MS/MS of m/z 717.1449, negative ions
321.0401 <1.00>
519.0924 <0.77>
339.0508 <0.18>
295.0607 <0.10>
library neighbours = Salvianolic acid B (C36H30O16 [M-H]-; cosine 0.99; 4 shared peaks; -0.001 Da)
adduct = [M-H]-
formula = C36H30O16
fragments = 519.0924 C27H19O11-, 339.0508 C18H11O7-, 321.0401 C18H9O6-, 295.0607 C17H11O5-
class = Stilbenes
smiles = O=C(C=Cc1ccc(O)c(O)c1C(=Cc1ccc(O)c(O)c1)C(=O)OC(Cc1ccc(O)c(O)c1)C(=O)O)OC(Cc1ccc(O)c(O)c1)C(=O)O
name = Salvianolic acid E
reported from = Salvia miltiorrhiza
instrument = Orbitrap ID-X
collision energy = 20% (normalized)
